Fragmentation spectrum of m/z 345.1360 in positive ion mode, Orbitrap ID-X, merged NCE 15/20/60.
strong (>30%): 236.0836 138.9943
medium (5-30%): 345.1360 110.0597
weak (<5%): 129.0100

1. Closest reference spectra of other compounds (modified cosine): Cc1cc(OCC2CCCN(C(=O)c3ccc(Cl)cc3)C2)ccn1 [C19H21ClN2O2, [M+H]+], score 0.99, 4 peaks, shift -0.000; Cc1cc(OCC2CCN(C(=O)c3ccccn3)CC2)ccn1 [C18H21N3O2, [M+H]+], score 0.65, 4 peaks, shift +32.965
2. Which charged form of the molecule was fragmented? [M+H]+
3. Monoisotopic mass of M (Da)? 344.1292
4. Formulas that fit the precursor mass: C11H25ClN4O4S (+0.6 ppm), C19H21ClN2O2 (-1.3 ppm), C14H24ClF3N2S (-3.9 ppm), C20H16N4O2 (+4.1 ppm), C16H22ClFN2O3 (-4.6 ppm); 34 CHNOPSFCl formulas within 5 ppm
5. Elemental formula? C19H21ClN2O2
6. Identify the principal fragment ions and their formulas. 236.0836 C13H15ClNO+, 138.9943 C7H4ClO+, 110.0597 C6H8NO+
7. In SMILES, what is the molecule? Cc1cccnc1OCC1CCN(C(=O)c2ccccc2Cl)CC1
